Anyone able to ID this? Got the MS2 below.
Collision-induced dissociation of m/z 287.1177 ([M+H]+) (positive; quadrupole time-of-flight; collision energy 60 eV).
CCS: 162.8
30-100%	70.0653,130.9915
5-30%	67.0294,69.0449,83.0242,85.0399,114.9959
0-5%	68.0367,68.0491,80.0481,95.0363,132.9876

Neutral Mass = 286.1100
Precursor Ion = C11H19N4O3S+
Fragments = 130.9915 C3H3N2O2S+, 114.9959 C3H3N2OS+, 85.0399 C3H5N2O+, 83.0242 C3H3N2O+, 70.0653 C4H8N+, 69.0449 C3H5N2+, 68.0491 C4H6N+, 67.0294 C3H3N2+
Formula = C11H18N4O3S
Groups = amide; sulfonamide; pyrazole
Smiles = CC(C)n1cc(S(=O)(=O)N(CC(N)=O)C2CC2)cn1
Name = 2-[N-cyclopropyl-1-(propan-2-yl)-1H-pyrazole-4-sulfonamido]acetamide
